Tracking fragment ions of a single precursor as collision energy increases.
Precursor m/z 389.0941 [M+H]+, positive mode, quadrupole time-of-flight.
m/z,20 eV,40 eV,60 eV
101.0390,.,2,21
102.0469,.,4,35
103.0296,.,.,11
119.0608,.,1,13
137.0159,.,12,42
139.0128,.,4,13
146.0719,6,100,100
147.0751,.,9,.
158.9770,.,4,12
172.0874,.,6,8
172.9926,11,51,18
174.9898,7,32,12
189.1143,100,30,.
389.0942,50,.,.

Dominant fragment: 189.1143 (C10H13N4+) at low energy, 146.0719 (C8H8N3+) at high energy.
Question: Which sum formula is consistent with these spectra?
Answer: C19H18Cl2N4O
Question: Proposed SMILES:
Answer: N#Cc1ccnc(N2CCN(C(=O)CCc3cccc(Cl)c3Cl)CC2)c1
